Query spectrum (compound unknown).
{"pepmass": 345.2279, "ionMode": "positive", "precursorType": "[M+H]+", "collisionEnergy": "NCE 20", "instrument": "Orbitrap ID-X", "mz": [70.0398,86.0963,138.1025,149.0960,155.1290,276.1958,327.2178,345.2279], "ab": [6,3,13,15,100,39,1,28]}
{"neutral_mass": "344.2212", "precursor_ion": "C19H29N4O2+", "fragments": "276.1958 C17H26NO2+; 155.1290 C7H15N4+; 149.0960 C10H13O+; 138.1025 C7H12N3+; 70.0398 C2H4N3+", "formula": "C19H28N4O2", "rdbe": "8", "groups": "amide; benzene ring", "smiles": "CCCOc1ccc(CCC(=O)NC(Cn2nccn2)C(C)C)cc1"}
